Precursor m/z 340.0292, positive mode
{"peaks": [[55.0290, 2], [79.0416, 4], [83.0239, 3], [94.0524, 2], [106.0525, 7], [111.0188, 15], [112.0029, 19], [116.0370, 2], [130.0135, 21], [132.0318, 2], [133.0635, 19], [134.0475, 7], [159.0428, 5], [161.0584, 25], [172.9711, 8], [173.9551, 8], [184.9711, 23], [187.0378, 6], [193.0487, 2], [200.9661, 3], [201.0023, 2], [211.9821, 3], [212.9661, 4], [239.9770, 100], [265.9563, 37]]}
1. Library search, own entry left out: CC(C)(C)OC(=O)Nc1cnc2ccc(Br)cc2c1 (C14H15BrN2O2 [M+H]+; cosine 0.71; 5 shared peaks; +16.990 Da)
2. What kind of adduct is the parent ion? [M+H]+
3. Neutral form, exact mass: 339.0219
4. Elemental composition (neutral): C13H14BrN3O3
5. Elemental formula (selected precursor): C13H15BrN3O3+
6. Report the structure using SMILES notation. CCOc1nc(C(=O)N(CC)c2ccc(Br)cn2)co1
7. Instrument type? Orbitrap ID-X
8. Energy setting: 60% (normalized)
